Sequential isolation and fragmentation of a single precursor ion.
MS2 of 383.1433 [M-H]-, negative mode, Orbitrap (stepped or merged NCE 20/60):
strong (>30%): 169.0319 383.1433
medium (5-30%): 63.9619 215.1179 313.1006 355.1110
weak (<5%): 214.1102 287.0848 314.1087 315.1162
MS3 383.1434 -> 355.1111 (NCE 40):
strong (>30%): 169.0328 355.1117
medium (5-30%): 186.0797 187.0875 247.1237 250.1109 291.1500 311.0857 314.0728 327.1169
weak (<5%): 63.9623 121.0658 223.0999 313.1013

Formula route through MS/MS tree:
C21H23N2O3S- -(C2H4)-> C19H19N2O3S-
1. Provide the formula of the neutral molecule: C21H24N2O3S
2. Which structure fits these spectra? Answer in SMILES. Cc1ccc(S(=O)(=O)Nc2ccc3c(c2)CCCN3C(=O)C2CC2)cc1C
